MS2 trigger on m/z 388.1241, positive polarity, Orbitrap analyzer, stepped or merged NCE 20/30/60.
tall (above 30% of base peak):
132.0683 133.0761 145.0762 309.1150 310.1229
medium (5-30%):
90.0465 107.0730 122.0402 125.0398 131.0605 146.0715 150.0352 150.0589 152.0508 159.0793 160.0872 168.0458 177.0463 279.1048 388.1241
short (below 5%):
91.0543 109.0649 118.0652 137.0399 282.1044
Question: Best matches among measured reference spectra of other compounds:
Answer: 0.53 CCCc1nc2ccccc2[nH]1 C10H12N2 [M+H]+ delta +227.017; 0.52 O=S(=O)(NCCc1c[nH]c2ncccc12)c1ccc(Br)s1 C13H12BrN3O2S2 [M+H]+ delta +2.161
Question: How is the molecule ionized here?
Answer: [M+H]+
Question: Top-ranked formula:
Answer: C18H18FN5O2S
Question: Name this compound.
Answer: Atuveciclib
Question: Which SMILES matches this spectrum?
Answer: COc1cc(F)ccc1-c1ncnc(Nc2cccc(CS(C)(=N)=O)c2)n1
